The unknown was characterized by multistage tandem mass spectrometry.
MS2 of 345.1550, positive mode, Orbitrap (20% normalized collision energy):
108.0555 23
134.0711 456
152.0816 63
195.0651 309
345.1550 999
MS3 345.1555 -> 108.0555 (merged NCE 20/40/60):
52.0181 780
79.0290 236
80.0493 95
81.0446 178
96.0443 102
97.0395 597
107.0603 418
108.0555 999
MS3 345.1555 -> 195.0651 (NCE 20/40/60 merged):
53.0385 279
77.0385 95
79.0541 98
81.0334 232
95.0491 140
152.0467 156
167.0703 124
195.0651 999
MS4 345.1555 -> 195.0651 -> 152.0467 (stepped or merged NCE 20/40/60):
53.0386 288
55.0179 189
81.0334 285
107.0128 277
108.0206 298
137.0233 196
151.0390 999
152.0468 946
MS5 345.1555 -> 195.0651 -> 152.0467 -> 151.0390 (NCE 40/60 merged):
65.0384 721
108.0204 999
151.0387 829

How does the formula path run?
C17H21N4O4+ -(C12H15NO4)-> C5H6N3+
C17H21N4O4+ -(C7H10N4)-> C10H11O4+ -(C2H3O)-> C8H8O3+ -(H)-> C8H7O3+
- Adduct: [M+H]+
- Which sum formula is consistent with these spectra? C17H20N4O4
- Give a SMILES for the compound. COc1cc(C(=O)NC2CN(c3cnccn3)C2)cc(OC)c1OC
